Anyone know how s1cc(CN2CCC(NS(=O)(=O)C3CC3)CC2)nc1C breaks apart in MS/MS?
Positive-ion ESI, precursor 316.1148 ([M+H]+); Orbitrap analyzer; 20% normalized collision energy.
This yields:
316.1148 (100, C13H22N3O2S2+), 195.0951 (17, C10H15N2S+), 112.0215 (15, C5H6NS+), 82.0650 (2, C5H8N+)
